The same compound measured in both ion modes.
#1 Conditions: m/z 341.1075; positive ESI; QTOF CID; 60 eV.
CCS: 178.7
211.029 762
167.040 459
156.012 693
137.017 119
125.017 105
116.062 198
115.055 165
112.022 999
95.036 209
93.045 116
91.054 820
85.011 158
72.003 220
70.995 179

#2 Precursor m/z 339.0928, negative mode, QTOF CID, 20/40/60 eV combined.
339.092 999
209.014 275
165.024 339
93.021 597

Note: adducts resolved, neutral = 340.1002 from 341.1075 as [M+H]+; 340.1001 from 339.0928 as [M-H]-.
{"formula": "C17H16N4O2S", "fragments": "from the [M-H]- precursor, 209.014 C7H5N4O2S-; 165.024 C6H5N4S-", "smiles": "Cc1nc(-c2nnc[nH]2)sc1C(=O)OC1(Cc2ccccc2)CC1"}
